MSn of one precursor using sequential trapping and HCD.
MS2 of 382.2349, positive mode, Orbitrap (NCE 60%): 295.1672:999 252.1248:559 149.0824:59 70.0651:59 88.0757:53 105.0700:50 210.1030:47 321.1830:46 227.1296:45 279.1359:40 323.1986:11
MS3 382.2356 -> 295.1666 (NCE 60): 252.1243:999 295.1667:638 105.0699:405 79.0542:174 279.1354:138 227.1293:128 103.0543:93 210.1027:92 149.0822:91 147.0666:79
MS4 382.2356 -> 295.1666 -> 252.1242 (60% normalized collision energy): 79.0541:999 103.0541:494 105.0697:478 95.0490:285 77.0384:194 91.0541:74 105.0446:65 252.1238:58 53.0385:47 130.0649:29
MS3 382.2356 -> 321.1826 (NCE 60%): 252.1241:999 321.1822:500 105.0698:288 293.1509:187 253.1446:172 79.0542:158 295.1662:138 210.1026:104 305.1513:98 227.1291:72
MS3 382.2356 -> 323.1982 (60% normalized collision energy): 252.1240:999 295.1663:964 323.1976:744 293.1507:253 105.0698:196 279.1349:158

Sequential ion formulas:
C20H28N7O+ -(C4H9NO)-> C16H19N6+ -(C2H5N)-> C14H14N5+
C20H28N7O+ -(C2H7NO)-> C18H21N6+
C20H28N7O+ -(C2H5NO)-> C18H23N6+
Ion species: [M+H]+
Identify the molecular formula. C20H27N7O
Elucidated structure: Cc1ccc(Nc2nc(N3CCN(CCO)CC3)nc3c2cnn3C)cc1C
